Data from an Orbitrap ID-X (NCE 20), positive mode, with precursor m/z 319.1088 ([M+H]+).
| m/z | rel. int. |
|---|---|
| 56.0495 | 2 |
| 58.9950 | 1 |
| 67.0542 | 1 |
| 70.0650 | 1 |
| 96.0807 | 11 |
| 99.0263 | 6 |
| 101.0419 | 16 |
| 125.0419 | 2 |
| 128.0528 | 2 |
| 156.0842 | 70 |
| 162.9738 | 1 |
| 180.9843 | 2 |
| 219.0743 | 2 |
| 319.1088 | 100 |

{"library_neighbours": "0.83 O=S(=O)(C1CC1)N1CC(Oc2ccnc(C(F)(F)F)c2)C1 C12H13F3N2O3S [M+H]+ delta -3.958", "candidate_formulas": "C14H17F3N2OS (+0.5 ppm), C12H14N8OS (+1.2 ppm), C13H16F2N2O5 (-3.8 ppm), C11H19ClN6OS (-4.5 ppm); 34 CHNOPSFCl formulas within 5 ppm", "formula": "C14H17F3N2OS", "fragments": "156.0842 C8H14NS+; 101.0419 C5H9S+; 99.0263 C5H7S+; 96.0807 C6H10N+", "rdbe": "6", "groups": "tertiary amine; thioether; pyridine; trifluoromethyl", "smiles": "FC(F)(F)c1cc(OC2CN(C3CCSCC3)C2)ccn1"}
